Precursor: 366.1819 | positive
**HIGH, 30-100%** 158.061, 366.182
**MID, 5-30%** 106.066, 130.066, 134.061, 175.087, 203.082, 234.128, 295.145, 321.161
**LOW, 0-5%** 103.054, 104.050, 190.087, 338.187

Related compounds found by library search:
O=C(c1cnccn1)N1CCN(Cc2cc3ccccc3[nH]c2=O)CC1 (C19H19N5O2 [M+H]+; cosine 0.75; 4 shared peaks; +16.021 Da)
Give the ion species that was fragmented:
[M+H]+
Neutral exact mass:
365.1739
Top-ranked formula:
C21H23N3O3
What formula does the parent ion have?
C21H24N3O3+
Which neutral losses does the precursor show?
CH3NO (formamide (or NH3 + CO)) to 321.161
Canonical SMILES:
C(=O)(c1ccc2c(c1)CCC(N)C(=O)N2)N1CCOC(c2ccccc2)C1
MS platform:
Bruker timsTOF Pro 2
Energy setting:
20/40/60 eV combined
CCS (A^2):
205.2
